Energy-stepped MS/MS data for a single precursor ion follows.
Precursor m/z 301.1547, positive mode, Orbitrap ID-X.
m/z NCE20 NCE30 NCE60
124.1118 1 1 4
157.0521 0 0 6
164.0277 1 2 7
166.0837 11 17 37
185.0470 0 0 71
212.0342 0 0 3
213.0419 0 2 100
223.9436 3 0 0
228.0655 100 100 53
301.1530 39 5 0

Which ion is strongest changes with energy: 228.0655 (C13H10NO3+) at the low end, 213.0419 (C12H7NO3+) at the high end.
Question: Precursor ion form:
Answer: [M+H]+
Question: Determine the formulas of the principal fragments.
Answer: 228.0655 C13H10NO3+, 213.0419 C12H7NO3+, 185.0470 C11H7NO2+
Question: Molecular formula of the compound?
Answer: C17H20N2O3
Question: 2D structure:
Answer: CCN(CC)C(=O)c1cccnc1Oc1ccccc1OC
Question: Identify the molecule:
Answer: N,N-diethyl-2-(2-methoxyphenoxy)nicotinamide
